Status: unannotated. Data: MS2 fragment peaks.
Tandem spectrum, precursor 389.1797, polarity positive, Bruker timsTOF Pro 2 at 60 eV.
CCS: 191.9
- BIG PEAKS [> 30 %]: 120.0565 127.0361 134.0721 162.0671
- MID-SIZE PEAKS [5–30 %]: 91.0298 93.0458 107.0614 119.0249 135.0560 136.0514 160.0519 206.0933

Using [M+H]+, the arithmetic 389.1797 - 1.0073 gives 388.1724 Da for M.
At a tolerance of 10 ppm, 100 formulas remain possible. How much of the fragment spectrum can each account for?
C17H23F3N4O3 +0.5 ppm, 100%
C15H20N10O3 +1.1 ppm, 100%
C13H22F2N10S +1.7 ppm, 100%
C20H22F2N4O2 +3.5 ppm, 100%
The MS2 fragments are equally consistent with C20H22F2N4O2 and with C15H20N10O3; C20H22F2N4O2 is the formula (+3.5 ppm, RDBE 11).
Explaining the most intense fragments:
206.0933 C10H12N3O2+, loss of C10H11F2N
127.0361 C7H5F2+, loss of C13H18N4O2
Matched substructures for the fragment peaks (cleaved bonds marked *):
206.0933 *C(=O)Nc1cccnc1N1CCOCC1
127.0361 *Cc1ccc(F)cc1F
The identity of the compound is C1C(Cc2ccc(F)cc2F)CN1C(=O)Nc1cccnc1N1CCOCC1, formula C20H22F2N4O2.
